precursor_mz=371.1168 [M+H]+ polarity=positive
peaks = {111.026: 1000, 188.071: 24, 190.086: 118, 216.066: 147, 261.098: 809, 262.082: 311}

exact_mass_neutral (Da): 370.1100
What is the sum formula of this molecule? C18H18N4O3S
Formula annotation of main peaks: 261.098 C12H13N4O3+; 111.026 C6H7S+
Does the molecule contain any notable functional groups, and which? amide, benzene ring, thiophene
2D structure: Cc1c(C(=O)NC(C)c2ccsc2)nnn1-c1ccc2c(c1)OCCO2
MS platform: Orbitrap ID-X
CE: 20% (normalized)
